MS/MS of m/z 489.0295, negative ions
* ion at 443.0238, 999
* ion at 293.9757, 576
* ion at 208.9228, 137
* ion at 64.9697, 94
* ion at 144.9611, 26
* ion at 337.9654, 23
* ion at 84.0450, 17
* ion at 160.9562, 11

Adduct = [M+HCOO]-
Formula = C18H18Cl2N2O5S
Fragments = 443.0238 C18H17Cl2N2O5S-, 293.9757 C10H10Cl2NO3S-, 208.9228 C6H3Cl2O2S-
Smiles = COc1ccc(NC(=O)c2cc(S(=O)(=O)N3CCOCC3)c(Cl)cc2Cl)cc1
Instrument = Orbitrap ID-X
Collision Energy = NCE 20%
